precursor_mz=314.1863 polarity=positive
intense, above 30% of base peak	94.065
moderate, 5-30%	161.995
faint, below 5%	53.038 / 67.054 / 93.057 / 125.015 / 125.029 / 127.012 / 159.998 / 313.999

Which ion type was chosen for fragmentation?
[M+H]+
Monoisotopic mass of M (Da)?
313.1790
Candidate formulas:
C18H23N3O2 (0.0 ppm), C10H25ClFN7O (-0.9 ppm), C8H21F2N9O2 (+1.3 ppm), C11H20FN9O (+4.9 ppm); 13 CHNOPSFCl formulas within 5 ppm
Based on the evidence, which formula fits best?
C18H23N3O2
Which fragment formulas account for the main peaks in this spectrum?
94.065 C6H8N+, 53.038 C4H5+
Top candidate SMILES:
COc1ccc(C(=O)N2CCN(Cc3cccn3C)CC2)cc1
Which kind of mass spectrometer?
Orbitrap ID-X
Collision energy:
NCE 15/20/60 merged
